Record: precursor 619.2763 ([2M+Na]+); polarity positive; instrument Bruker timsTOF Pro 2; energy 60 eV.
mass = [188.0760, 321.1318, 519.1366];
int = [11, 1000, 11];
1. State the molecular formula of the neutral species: C16H18N4O2
2. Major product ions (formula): 321.1318 C16H18N4NaO2+
